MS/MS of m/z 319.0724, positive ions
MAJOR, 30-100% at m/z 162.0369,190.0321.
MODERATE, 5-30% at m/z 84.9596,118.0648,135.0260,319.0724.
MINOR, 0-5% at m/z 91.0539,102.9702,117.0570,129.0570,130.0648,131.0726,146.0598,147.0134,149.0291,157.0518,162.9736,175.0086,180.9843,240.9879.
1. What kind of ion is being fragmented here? [M+H]+
2. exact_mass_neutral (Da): 318.0650
3. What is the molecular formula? C13H13F3N2O2S
4. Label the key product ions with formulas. 190.0321 C10H8NOS+, 162.0369 C9H8NS+
5. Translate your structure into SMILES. c1cc(-c2c[nH]cc2C(=O)NCC(O)C(F)(F)F)sc1C
6. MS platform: Orbitrap ID-X
7. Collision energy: merged NCE 15/20/30/60
